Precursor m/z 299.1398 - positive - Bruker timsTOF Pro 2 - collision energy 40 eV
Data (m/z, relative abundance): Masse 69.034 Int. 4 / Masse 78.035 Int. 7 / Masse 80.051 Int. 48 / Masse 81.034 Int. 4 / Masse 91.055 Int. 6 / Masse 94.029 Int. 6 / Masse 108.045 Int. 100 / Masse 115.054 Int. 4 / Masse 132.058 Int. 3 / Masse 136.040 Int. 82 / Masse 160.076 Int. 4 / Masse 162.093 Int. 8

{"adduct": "[M+H]+", "formula": "C17H18N2O3", "groups": "amide, methoxy, benzene ring", "name": "2-(5-cyclopropyl-1,3-oxazole-4-carbonyl)-7-methoxy-1,2,3,4-tetrahydroisoquinoline", "smiles": "COc1ccc2c(c1)CN(C(=O)c1ncoc1C1CC1)CC2"}
